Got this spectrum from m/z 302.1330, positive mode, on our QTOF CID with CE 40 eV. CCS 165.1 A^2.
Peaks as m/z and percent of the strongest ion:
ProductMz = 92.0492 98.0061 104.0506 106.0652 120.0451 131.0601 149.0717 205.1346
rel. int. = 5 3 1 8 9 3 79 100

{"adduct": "[M+H-H2O]+", "precursor_ion": "C16H20N3OS+", "formula": "C16H21N3O2S", "smiles": "CC(C)(C)NC(=O)c1cccc(NCc2nc(CO)cs2)c1", "name": "N-tert-butyl-3-({[4-(hydroxymethyl)-1,3-thiazol-2-yl]methyl}amino)benzamide"}
